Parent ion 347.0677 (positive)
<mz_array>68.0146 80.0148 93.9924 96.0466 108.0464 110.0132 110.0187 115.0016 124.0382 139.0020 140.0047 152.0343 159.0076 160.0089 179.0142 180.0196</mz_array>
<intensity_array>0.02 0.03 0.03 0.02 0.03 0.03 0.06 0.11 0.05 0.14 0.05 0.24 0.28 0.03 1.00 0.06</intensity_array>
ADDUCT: [M+H]+
NEUTRAL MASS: 346.0599
CANDIDATE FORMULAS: C14H13F3N2O3S (+1.5 ppm), C19H10F4O2 (-3.7 ppm), C10H12FN6O5P (+3.9 ppm), C17H10N6OS (-9.4 ppm); 124 CHNOPSFCl formulas within 10 ppm
FORMULA: C14H13F3N2O3S
FRAGMENTS: 152.0343 C7H6NO3+; 115.0016 C5H4FS+; 110.0187 C6H6S+
SMILES: N(C(=O)c1noc2c1COCC2)C(C)c1csc(C(F)(F)F)c1
INSTRUMENT: Bruker timsTOF Pro 2
COLLISION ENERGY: 40 eV
CCS: 176.7
